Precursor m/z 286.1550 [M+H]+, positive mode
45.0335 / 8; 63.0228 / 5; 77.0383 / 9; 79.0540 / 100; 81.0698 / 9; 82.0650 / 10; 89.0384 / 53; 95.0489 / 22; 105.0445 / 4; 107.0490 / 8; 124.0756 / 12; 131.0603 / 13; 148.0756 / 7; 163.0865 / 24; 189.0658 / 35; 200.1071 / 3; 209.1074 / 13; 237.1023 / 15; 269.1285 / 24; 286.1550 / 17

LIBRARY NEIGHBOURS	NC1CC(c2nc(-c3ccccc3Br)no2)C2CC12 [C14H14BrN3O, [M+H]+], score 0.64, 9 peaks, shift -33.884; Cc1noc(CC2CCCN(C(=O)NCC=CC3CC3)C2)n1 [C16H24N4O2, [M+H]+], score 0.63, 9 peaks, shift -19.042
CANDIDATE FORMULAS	C16H19N3O2 (0.0 ppm), C7H21FN7O2P (-0.4 ppm), C13H23ClF3N (+2.1 ppm), C9H19N9S (-2.4 ppm), C11H22F3N3S (-3.3 ppm); 11 CHNOPSFCl formulas within 5 ppm
FORMULA	C16H19N3O2
PRECURSOR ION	C16H20N3O2+
NEUTRAL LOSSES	H3N (ammonia) to 269.1285
SMILES	COCc1ccc(-c2noc(C3CC(N)C4CC34)n2)cc1
INSTRUMENT	Orbitrap ID-X, MSn scans merged into one pseudo-MS2
COLLISION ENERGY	stepped or merged NCE 20/30/40/60
